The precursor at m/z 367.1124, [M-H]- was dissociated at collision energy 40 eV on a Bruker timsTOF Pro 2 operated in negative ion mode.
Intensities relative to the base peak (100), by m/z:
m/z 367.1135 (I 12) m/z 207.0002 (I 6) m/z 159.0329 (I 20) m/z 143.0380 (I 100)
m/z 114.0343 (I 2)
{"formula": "C20H20N2O3S", "smiles": "O=c1ccc2cc(S(=O)(=O)N3CCCC3Cc3ccccc3)ccc2[nH]1"}
